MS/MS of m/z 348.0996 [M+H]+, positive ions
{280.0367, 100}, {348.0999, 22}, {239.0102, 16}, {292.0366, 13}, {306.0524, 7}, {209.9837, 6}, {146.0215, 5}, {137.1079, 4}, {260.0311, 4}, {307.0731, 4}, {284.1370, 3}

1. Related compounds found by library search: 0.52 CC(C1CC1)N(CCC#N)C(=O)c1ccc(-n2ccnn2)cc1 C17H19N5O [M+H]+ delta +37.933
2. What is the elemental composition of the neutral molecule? C14H16F3N3O2S
3. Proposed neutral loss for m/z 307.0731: C2H3N
4. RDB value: 7
5. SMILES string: CC(C1CC1)N(CCC#N)S(=O)(=O)c1ccc(C(F)(F)F)nc1
6. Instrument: Bruker timsTOF Pro 2
7. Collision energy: 20 eV
8. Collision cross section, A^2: 168.1
